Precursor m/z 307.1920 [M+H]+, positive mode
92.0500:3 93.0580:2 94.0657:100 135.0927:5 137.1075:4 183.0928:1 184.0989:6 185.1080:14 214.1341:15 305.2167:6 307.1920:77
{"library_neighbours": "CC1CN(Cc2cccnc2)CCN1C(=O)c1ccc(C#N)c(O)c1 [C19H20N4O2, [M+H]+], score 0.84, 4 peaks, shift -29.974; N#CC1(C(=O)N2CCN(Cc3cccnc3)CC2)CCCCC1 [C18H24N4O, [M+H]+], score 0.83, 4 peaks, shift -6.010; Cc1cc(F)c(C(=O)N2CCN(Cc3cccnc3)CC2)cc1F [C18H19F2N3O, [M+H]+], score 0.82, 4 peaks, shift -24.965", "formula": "C19H22N4", "groups": "tertiary amine, aniline nitrogen, nitrile, benzene ring, pyridine, pyrrolidine", "smiles": "CN(Cc1cccnc1)CC1CCN(c2ccc(C#N)cc2)C1", "instrument": "Bruker timsTOF Pro 2", "collision_energy": "20 eV", "ccs": "170.8"}
